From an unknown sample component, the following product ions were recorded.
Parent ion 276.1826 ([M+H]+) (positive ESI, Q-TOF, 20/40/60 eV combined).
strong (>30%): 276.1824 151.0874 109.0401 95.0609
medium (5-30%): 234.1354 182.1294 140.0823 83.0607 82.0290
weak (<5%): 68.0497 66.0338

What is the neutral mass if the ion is [M+H]+? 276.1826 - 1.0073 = 275.1753 Da.
Candidates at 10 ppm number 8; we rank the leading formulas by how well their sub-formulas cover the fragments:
C14H21N5O +2.6 ppm, 100%
C11H22FN5O2 -1.6 ppm, 46%
C12H26N3O2P -3.4 ppm, 46%
C11H25N5OS -9.7 ppm, 46%
C14H29NS2 +4.3 ppm, 8%
The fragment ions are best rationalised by C14H21N5O (delta +2.6 ppm, RDBE 7).
Main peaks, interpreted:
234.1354 C11H16N5O+, loss of propene (C3H6)
182.1294 C9H16N3O+, loss of C5H6N2
151.0874 C8H11N2O+, loss of C6H11N3
140.0823 C6H10N3O+, loss of C8H12N2
109.0401 C5H5N2O+, loss of C9H17N3
95.0609 C5H7N2+, loss of C9H15N3O
83.0607 C4H7N2+, loss of C10H15N3O
Fragment-to-structure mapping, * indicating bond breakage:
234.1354 *n1ncc(C(=O)N(C)Cc2c[nH]nc2C)c1C
182.1294 *N(C)C(=O)c1cnn(C(C)C)c1C
151.0874 *C(=O)c1cnn(C(C)C)c1C
109.0401 *C(=O)c1cnn(*)c1C
The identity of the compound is c1(C)n[nH]cc1CN(C)C(=O)c1cnn(C(C)C)c1C, formula C14H21N5O.
